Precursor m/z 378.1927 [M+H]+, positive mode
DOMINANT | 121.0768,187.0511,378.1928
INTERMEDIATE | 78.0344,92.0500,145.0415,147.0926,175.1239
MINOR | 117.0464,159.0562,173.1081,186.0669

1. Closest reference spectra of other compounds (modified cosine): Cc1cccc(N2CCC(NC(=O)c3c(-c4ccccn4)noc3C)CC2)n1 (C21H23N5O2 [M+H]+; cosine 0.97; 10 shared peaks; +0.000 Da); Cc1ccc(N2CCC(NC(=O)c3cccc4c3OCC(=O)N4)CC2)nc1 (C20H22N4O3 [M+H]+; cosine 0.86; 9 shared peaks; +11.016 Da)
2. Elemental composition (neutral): C21H23N5O2
3. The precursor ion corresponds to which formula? C21H24N5O2+
4. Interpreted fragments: 187.0511 C10H7N2O2+, 175.1239 C11H15N2+, 147.0926 C9H11N2+, 145.0415 C8H5N2O+, 121.0768 C7H9N2+, 117.0464 C7H5N2+, 92.0500 C6H6N+, 78.0344 C5H4N+
5. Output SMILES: Cc1ccc(N2CCC(NC(=O)c3c(-c4ccccn4)noc3C)CC2)nc1
6. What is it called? 5-methyl-N-[1-(5-methylpyridin-2-yl)piperidin-4-yl]-3-(pyridin-2-yl)-1,2-oxazole-4-carboxamide
7. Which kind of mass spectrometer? Bruker timsTOF Pro 2
8. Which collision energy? 20/40/60 eV combined
9. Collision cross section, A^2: 191.7
